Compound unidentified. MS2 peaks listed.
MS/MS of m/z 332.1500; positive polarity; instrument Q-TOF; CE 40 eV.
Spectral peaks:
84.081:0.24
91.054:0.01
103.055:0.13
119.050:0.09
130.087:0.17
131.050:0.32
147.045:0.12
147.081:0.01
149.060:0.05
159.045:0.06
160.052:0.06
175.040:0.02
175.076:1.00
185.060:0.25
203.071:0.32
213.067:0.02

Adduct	[M+H]+
Fragments	203.071 C12H11O3+, 185.060 C12H9O2+, 175.076 C11H11O2+, 147.045 C9H7O2+, 131.050 C9H7O+, 130.087 C6H12NO2+, 103.055 C8H7+, 84.081 C5H10N+
Diagnostic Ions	84.081 = tetrahydropyridinium (piperidine type)
Formula	C18H21NO5
Smiles	O=C(O)C1CCCCN1C(=O)C1CC1c1ccc2c(c1)OCCO2
Name	1-[2-(2,3-dihydro-1,4-benzodioxin-6-yl)cyclopropanecarbonyl]piperidine-2-carboxylic acid
